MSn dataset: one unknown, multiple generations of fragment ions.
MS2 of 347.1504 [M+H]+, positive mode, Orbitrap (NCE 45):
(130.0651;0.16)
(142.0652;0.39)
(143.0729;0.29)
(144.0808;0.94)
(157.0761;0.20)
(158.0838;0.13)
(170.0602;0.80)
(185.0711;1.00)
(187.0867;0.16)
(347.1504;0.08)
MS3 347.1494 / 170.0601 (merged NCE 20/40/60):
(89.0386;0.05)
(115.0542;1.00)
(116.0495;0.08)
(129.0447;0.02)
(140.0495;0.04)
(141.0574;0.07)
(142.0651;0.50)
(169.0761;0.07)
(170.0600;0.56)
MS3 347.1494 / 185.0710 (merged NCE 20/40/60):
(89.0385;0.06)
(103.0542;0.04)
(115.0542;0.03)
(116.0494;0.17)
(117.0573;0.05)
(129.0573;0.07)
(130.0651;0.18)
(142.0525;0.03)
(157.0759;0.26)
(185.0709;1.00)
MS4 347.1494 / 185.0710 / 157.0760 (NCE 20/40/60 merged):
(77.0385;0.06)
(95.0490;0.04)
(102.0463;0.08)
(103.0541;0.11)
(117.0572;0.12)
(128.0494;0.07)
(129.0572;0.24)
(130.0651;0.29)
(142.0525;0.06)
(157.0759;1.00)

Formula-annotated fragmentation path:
C20H19N4O2+, minus C9H11N3O gives C11H8NO+
C20H19N4O2+, minus C9H10N2O gives C11H9N2O+, minus CO gives C10H9N2+
1. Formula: C20H18N4O2
2. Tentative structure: CC(=O)Nc1ccc(C=NNC(=O)c2cc3ccccc3nc2C)cc1
